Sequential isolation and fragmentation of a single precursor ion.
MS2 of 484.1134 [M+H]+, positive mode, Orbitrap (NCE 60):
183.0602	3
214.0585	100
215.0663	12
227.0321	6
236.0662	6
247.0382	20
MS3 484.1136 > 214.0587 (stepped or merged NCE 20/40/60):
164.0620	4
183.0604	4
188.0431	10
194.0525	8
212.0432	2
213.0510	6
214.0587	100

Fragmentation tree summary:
C24H20F2N3O4S+ -(C10H12N3O4S)-> C14H8F2+
Formula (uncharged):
C24H19F2N3O4S
Substance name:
Baloxavir
Output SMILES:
O=C1c2c(O)c(=O)ccn2N(C2c3ccccc3SCc3c2ccc(F)c3F)C2COCCN12
